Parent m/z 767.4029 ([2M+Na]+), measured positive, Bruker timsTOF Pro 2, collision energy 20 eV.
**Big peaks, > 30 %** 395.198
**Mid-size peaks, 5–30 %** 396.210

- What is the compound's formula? C19H25FN6O
